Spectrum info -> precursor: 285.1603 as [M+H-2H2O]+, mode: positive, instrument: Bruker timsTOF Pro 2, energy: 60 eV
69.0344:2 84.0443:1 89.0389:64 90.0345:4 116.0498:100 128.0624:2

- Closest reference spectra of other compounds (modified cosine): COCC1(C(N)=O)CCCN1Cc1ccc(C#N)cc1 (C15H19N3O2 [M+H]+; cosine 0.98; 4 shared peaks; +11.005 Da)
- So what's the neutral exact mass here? 320.1736
- Which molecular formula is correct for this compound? C17H24N2O4
- Library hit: 2-[(oxolan-2-yl)methoxy]-N-[(2R,3S)-2-(pyridin-4-yl)oxan-3-yl]acetamide
- What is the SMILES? O=C(COCC1CCCO1)NC1CCCOC1c1ccncc1
